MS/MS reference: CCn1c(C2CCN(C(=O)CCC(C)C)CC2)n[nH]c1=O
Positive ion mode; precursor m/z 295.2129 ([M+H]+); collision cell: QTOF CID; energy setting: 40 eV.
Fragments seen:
79.0548|0.05 C6H7+, 81.0704|0.17 C6H9+, 82.0657|0.12 C5H8N+, 109.0764|0.03, 114.0668|0.03 C4H8N3O+, 126.0665|0.05 C5H8N3O+, 126.1027|0.02 C6H12N3+, 140.0823|0.05 C6H10N3O+, 152.0823|0.18 C7H10N3O+, 154.0978|0.03 C7H12N3O+, 154.1341|0.02 C8H16N3+, 167.0934|0.04 C7H11N4O+, 169.1087|0.18 C7H13N4O+, 180.1136|0.17 C9H14N3O+, 195.1242|0.41 C9H15N4O+, 197.1400|1.00 C9H17N4O+
